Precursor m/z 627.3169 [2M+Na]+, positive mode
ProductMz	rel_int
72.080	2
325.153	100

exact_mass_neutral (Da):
302.1630
Give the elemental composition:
C17H22N2O3
Can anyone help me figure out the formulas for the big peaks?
325.153 C17H22N2NaO3+
Tentative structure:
CCOC1CN(C(=O)c2cc3ccccc3n2CCOC)C1
State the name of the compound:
2-(3-ethoxyazetidine-1-carbonyl)-1-(2-methoxyethyl)-1H-indole
MS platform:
Bruker timsTOF Pro 2
Energy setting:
60 eV
CCS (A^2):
250.5
